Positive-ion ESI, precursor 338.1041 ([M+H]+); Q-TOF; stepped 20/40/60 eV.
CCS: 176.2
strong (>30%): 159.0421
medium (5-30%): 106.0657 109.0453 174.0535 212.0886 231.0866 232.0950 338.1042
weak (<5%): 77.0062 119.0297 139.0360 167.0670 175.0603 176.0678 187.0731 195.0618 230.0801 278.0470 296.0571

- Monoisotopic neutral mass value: 337.0959
- Formula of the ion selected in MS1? C14H19F3NO3S+
- Top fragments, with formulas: 278.0470 C11H11F3NO2S+, 232.0950 C11H13F3NO+, 212.0886 C11H12F2NO+, 174.0535 C8H7F3N+, 159.0421 C8H6F3+, 109.0453 C7H6F+, 106.0657 C7H8N+, 77.0062 C2H5OS+
- The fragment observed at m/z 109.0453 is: C7H6F+
- The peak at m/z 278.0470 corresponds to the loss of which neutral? C3H8O
- So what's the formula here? C14H18F3NO3S
- Tentative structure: CC(C)S(=O)(=O)C(C)C(=O)NCc1ccc(C(F)(F)F)cc1
- What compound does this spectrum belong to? 2-(propane-2-sulfonyl)-N-{[4-(trifluoromethyl)phenyl]methyl}propanamide
